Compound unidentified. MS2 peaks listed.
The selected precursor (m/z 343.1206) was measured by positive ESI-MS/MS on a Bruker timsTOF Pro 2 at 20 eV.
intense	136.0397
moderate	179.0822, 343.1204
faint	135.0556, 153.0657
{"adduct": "[M+H]+", "formula": "C17H15FN4O3", "smiles": "Cc1ccc(C(=O)NC(C)c2nc(-c3cccc(F)c3)no2)c(=O)[nH]1"}
